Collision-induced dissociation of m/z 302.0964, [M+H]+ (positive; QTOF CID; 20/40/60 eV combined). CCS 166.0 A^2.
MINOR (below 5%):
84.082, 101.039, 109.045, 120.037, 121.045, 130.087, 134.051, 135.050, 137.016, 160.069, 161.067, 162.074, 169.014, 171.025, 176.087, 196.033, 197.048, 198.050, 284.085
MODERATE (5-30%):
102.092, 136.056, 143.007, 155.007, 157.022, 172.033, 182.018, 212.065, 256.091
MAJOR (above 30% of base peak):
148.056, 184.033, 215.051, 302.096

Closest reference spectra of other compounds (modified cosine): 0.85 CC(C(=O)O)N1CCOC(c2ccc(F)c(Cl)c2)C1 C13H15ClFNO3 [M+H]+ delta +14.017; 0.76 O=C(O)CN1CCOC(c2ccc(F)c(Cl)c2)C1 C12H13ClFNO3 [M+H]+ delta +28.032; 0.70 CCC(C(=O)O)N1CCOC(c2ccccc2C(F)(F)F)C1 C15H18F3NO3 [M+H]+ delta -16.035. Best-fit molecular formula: C14H17ClFNO3. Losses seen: CH2O2 (formic acid (or H2O + CO)) to 256.091. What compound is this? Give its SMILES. CCC(C(=O)O)N1CCOC(c2ccc(F)cc2Cl)C1.
